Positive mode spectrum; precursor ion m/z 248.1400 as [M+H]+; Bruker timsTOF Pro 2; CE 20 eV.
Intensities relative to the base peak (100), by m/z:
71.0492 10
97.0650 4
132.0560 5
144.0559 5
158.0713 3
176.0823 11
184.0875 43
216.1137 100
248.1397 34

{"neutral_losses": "CH4O (methanol) to 216.1137", "formula": "C13H17N3O2", "rdbe": "7", "groups": "methoxy, aniline nitrogen, nitrile, pyridine, pyrrolidine", "smiles": "COCC1CC(OC)CN1c1ncccc1C#N"}
